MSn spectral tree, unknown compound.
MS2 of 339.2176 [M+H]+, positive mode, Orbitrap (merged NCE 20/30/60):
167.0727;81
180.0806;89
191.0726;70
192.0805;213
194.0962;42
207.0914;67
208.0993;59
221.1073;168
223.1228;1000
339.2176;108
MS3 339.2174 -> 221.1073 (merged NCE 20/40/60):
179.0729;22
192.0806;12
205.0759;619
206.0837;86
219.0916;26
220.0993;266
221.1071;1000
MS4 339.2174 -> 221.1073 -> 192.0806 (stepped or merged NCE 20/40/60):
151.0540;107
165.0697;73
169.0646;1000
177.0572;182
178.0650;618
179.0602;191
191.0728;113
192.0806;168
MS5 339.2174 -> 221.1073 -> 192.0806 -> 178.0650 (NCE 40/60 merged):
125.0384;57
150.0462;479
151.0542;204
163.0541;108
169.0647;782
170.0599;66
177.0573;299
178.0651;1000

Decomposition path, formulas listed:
C20H27N4O+ -(C5H14N2O)-> C15H13N2+ -(CH3N)-> C14H10N+ -(CH2)-> C13H8N+
Formula	C20H26N4O
Class	Indoloquinolines
Smiles	CCN(CC)C(=O)NC1C=C2c3cccc4[nH]cc(c34)CC2N(C)C1
Name	Lisuride
